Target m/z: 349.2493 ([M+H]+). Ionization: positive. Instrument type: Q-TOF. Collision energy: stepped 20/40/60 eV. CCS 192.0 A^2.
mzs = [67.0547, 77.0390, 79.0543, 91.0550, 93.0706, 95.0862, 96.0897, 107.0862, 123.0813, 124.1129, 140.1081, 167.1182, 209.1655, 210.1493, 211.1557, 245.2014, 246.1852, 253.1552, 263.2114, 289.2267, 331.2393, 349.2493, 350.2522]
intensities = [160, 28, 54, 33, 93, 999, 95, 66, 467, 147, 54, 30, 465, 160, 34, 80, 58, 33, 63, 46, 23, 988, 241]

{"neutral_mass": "348.2413", "precursor_ion": "C20H33N2O3+", "fragments": "210.1493 C12H20NO2+, 209.1655 C12H21N2O+, 123.0813 C8H11O+, 95.0862 C7H11+, 67.0547 C5H7+", "formula": "C20H32N2O3", "rdbe": "6", "groups": "amide, methoxy, pyrrolidine", "smiles": "COC(C)C(=O)N1CC2(CCC2)CC1CNC(=O)C12CCCCC1C2", "name": "N-({6-[(2R)-2-methoxypropanoyl]-6-azaspiro[3.4]octan-7-yl}methyl)bicyclo[4.1.0]heptane-1-carboxamide"}
